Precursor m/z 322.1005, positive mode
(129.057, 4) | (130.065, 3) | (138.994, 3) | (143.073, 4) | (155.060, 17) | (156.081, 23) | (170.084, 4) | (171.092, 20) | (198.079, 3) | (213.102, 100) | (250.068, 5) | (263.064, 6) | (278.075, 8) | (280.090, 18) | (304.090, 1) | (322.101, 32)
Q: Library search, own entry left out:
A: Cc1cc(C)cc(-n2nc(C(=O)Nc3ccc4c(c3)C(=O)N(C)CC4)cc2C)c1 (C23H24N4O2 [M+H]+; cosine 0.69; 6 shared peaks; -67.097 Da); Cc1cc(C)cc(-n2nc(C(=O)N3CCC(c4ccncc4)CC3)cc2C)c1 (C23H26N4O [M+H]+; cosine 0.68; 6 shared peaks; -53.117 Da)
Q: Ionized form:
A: [M+H]+
Q: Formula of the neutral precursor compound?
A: C18H15N3OS
Q: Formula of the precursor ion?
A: C18H16N3OS+
Q: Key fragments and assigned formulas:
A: 280.090 C16H14N3S+, 213.102 C13H13N2O+, 171.092 C11H11N2+, 156.081 C11H10N+, 155.060 C10H7N2+
Q: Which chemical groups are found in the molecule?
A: amide, benzene ring, pyridine, thiophene
Q: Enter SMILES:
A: CC(=O)N1N=C(c2cccs2)CC1c1ccc2ncccc2c1
Q: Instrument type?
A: Orbitrap ID-X
Q: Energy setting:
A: NCE 45%
